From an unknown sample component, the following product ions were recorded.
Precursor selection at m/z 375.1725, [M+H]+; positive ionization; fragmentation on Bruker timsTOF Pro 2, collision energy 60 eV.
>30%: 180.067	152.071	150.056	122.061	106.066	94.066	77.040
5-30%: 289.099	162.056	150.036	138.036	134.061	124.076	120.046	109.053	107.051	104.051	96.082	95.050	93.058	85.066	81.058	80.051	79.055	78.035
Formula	C20H23FN2O4
Smiles	O=C(Nc1ccc(OC2CCCC2)c(F)c1)c1coc(C2CCOCC2)n1
